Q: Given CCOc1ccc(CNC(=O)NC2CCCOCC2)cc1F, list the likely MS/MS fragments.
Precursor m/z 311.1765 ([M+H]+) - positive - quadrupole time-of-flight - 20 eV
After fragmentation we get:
81.0707 <24> [C6H9+]  99.0811 <62> [C6H11O+]  116.1076 <100> [C6H14NO+]  125.0404 <8> [C7H6FO+]  153.0715 <18> [C9H10FO+]  311.1773 <11> [C16H24FN2O3+]
Collision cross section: 174.1
